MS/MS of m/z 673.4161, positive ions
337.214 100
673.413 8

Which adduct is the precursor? [2M+H]+. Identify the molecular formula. C18H28N2O4. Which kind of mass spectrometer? Bruker timsTOF Pro 2. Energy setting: 20 eV. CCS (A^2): 255.7.
